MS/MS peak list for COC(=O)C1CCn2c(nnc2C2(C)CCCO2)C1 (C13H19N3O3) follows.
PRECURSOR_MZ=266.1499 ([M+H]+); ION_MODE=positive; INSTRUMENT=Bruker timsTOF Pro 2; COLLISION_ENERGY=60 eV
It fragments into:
68.051 <25>
78.035 <313>
80.051 <25>
82.041 <95>
83.049 <49>
85.066 <117>
95.061 <260>
96.057 <41>
107.049 <121>
120.056 <153>
122.072 <999>
150.067 <23>
182.093 <79>
CCS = 157.7
